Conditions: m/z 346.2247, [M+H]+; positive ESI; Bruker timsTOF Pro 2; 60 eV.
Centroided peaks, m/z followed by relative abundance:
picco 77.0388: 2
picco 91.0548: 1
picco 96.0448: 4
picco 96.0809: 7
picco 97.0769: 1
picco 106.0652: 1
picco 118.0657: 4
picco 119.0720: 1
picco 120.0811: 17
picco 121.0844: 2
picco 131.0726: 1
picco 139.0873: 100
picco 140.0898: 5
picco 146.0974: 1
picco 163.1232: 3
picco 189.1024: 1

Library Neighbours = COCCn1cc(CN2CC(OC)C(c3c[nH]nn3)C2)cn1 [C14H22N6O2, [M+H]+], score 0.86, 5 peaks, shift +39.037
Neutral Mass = 345.2165
Formula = C18H27N5O2
Fragments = 139.0873 C7H11N2O+, 120.0811 C8H10N+, 96.0809 C6H10N+
Smiles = c1cccc(N2CCN(C(=O)NC3CCN(CC(N)=O)CC3)CC2)c1
